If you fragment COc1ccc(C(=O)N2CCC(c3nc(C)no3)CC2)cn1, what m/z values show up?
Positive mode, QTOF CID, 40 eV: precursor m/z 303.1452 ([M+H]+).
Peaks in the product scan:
136.0398|100 = C7H6NO2+, 108.0449|17 = C6H6NO+, 95.0133|16, 138.0554|6 = C7H8NO2+, 80.0501|4 = C5H6N+, 93.0215|3
